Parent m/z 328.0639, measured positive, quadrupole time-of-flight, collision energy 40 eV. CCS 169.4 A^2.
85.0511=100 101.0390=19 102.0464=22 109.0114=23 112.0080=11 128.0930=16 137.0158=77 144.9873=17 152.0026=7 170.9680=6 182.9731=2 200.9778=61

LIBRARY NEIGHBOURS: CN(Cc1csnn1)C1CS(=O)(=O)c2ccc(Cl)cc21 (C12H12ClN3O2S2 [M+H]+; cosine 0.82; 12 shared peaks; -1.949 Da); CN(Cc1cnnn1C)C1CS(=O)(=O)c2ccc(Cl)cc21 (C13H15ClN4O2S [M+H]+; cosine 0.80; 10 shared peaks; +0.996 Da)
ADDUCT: [M+H]+
CANDIDATE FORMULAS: C12H14ClN5O2S (+2.9 ppm), C11H14N5O3PS (+3.4 ppm), C11H16Cl2F5N (-4.2 ppm), C9H11F6NO5 (+7.6 ppm), C7H12ClF2N9S (-8.2 ppm); 77 CHNOPSFCl formulas within 10 ppm
FORMULA: C12H14ClN5O2S
SMILES: CN(Cc1nnn(C)n1)C1CS(=O)(=O)c2ccc(Cl)cc21
